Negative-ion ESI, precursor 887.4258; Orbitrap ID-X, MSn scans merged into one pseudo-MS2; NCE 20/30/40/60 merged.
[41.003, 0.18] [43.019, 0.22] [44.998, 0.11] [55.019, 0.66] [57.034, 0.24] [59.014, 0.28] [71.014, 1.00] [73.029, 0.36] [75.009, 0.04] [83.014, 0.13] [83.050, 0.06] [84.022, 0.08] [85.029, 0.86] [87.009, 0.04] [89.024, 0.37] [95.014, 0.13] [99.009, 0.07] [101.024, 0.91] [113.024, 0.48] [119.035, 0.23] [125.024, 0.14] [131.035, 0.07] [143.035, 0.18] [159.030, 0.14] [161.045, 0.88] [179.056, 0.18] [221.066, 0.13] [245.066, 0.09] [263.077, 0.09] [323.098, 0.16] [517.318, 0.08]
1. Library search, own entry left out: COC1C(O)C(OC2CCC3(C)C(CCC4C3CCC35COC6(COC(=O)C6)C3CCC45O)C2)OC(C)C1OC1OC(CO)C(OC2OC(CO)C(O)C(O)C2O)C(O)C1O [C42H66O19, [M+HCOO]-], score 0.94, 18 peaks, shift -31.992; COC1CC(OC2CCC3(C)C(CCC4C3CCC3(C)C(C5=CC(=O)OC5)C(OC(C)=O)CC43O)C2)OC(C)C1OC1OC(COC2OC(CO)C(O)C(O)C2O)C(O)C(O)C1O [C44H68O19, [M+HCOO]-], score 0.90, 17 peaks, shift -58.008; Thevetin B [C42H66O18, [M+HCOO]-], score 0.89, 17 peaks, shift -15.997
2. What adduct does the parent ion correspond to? [M+HCOO]-
3. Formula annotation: C42H66O17
4. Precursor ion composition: C43H67O19-
5. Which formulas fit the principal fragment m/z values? 161.045 C6H9O5-; 101.024 C4H5O3-; 85.029 C4H5O2-; 71.014 C3H3O2-; 55.019 C3H3O-
6. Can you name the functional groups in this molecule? lactone; alcohol; methoxy; glycoside; steroid-type tetracycle
7. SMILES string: COC1CC(OC2CCC3(C)C(CCC4C3CCC3(C)C(C5=CC(=O)OC5)CCC43O)C2)OC(C)C1OC1OC(COC2OC(CO)C(O)C(O)C2O)C(O)C(O)C1O
8. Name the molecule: Echujin
9. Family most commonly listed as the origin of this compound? Apocynaceae
